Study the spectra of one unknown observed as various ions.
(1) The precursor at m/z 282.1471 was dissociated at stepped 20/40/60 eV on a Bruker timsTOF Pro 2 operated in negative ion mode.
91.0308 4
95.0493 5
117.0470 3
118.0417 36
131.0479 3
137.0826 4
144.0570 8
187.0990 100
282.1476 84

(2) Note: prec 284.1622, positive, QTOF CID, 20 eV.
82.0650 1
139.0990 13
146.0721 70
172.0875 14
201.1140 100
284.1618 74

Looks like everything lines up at 283.1544 from 282.1471 as [M-H]-, 283.1549 from 284.1622 as [M+H]+ neutral.
{"formula": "C14H17N7", "fragments": "from the [M+H]+ precursor, 201.1140 C11H13N4+, 172.0875 C10H10N3+, 146.0721 C8H8N3+, 139.0990 C6H11N4+", "smiles": "Cc1nc(CN2CCN(c3ccc(C#N)cn3)CC2)n[nH]1"}
